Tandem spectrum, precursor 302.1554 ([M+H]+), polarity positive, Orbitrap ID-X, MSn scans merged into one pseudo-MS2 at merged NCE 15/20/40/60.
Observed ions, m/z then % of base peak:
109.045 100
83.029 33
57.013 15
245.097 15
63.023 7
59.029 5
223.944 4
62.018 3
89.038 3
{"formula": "C18H20FNO2", "smiles": "COc1cc(CNC2CC2)ccc1OCc1ccc(F)cc1"}
